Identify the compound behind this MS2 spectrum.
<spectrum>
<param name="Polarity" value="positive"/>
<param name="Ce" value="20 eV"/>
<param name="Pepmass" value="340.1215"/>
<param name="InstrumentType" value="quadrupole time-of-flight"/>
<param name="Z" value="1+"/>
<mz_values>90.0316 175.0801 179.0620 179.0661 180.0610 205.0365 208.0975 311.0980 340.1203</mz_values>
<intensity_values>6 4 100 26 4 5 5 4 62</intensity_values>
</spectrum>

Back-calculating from [M+Na]+, 340.1215 - 22.9892 yields a neutral mass of 317.1323 Da.
Formula: C15H19N5OS, +3.9 ppm, RDBE 9 (one of 39 candidates at 10 ppm).
Explained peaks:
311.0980 C14H16N4NaOS+, loss of CH3N
180.0610 C8H10N3S+, loss of C7H9N2NaO
179.0620 C7H12N2NaS+, loss of C8H7N3O
90.0316 C4H5NNa+, loss of C11H14N4OS
Assigned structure Cc1cnc(C(C)CNC(=O)Nc2cnc(C3CC3)nc2)s1; molecular formula C15H19N5OS.
